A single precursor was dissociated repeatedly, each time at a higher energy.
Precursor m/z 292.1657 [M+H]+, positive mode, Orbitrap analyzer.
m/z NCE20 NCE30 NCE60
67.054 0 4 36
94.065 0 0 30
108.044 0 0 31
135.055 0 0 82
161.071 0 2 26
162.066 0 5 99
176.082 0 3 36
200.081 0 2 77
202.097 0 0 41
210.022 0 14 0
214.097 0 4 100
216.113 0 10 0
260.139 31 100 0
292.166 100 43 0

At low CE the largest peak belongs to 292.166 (C15H22N3O3+); by high CE, 214.097 (C12H12N3O+) is largest.
Fragments: 260.139 C14H18N3O2+, 216.113 C12H14N3O+, 214.097 C12H12N3O+, 202.097 C11H12N3O+, 200.081 C11H10N3O+, 176.082 C9H10N3O+, 162.066 C8H8N3O+, 161.071 C9H9N2O+
Formula: C15H21N3O3
Smiles: COC1(CNc2cc(C)nc3onc(C)c23)CCOCC1
